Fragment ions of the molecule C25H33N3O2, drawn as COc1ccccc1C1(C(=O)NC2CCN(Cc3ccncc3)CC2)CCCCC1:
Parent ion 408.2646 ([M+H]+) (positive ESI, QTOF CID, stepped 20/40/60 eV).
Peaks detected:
m=91.054 i=26; m=93.070 i=5; m=121.066 i=100; m=189.128 i=27; m=408.265 i=50
CCS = 197.7
